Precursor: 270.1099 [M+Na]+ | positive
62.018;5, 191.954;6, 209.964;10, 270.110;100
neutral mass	247.1208
formula	C14H17NO3
instrument	Orbitrap ID-X
collision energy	NCE 20
